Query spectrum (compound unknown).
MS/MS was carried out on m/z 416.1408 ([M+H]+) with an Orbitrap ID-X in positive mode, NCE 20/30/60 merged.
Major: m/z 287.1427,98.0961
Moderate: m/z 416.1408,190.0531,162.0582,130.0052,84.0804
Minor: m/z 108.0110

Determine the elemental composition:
C18H26ClN3O4S
Enter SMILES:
CS(=O)(=O)N1CCC(C(=O)N2CCC(COc3ccncc3Cl)CC2)CC1
